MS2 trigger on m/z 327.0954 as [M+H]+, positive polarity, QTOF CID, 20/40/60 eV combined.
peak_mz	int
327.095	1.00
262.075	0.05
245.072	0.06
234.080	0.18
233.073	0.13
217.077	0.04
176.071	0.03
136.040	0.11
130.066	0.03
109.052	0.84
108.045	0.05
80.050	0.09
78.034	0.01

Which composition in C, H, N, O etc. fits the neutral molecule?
C15H13F3N2O3
Which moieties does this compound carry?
amide, benzene ring, pyridine, aryl fluoride
Resolved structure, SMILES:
c1(=O)cc(C(=O)Nc2ccc(F)cc2OCC(F)F)ccn1C
